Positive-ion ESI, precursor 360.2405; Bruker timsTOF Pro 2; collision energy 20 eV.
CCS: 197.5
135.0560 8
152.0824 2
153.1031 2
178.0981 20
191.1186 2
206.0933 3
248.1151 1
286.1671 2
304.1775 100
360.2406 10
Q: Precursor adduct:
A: [M+H]+
Q: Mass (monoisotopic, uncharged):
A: 359.2321
Q: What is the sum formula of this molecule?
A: C19H29N5O2
Q: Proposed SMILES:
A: CC(NC(=O)c1cc(C2CC2)n(C(C)(C)C)n1)c1nc(C(C)(C)C)no1
